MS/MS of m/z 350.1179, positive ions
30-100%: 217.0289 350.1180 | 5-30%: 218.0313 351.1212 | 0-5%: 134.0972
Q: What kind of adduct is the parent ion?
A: [M+H]+
Q: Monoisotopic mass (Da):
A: 349.1096
Q: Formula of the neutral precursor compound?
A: C16H19N3O4S
Q: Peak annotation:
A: 134.0972 C9H12N+
Q: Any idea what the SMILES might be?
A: NS(=O)(=O)c1ccc(C(=O)NCCN2CCCc3ccccc32)o1
Q: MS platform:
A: Bruker timsTOF Pro 2
Q: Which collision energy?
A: 20 eV
Q: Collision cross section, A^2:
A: 187.5
